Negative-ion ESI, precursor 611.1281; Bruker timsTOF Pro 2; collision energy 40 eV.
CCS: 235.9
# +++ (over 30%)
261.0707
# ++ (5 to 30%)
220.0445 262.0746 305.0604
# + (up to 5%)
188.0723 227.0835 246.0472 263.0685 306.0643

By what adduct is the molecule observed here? [2M-H]-
exact_mass_neutral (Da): 306.0674
What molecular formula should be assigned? C14H14N2O4S
What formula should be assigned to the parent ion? C28H27N4O8S2-
Equivalents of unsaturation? 9
Predicted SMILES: COCc1cccc(C(=O)NCc2nc(C(=O)O)cs2)c1
Structure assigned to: 2-({[3-(methoxymethyl)phenyl]formamido}methyl)-1,3-thiazole-4-carboxylic acid
